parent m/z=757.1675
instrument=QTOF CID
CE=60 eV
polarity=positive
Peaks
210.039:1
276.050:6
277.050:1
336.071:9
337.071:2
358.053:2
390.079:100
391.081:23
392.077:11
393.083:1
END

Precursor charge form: [2M+Na]+. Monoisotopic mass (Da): 367.0890. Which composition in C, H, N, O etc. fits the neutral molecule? C17H18FNO5S. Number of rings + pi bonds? 9.
